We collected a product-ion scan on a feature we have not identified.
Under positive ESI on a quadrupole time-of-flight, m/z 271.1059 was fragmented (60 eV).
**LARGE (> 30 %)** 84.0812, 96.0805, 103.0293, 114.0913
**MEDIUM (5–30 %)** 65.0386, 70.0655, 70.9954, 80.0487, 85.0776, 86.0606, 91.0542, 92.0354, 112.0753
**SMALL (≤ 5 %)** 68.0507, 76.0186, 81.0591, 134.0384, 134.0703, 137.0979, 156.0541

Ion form [M+Na]+; neutral M computed as 271.1059 - 22.9892 = 248.1167.
Of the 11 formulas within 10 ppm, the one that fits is C13H16N2O3 (+2.4 ppm, RDBE 7).
Top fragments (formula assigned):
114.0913 C6H12NO+, loss of C7H4NNaO2
103.0293 C6H3N2+, loss of C7H13NaO3
96.0805 C6H10N+, loss of C7H6NNaO3
86.0606 C4H8NO+, loss of C9H8NNaO2
84.0812 C5H10N+, loss of C8H6NNaO3; tetrahydropyridinium (piperidine type)
Substructure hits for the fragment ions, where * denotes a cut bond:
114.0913 *CN1CCCC(O)C1
96.0805 *CN1CCCC(*)C1
84.0812 *C1CCCN(*)C1
The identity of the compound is C1CCC(O)CN1Cc1cc(-c2ccco2)on1, formula C13H16N2O3.
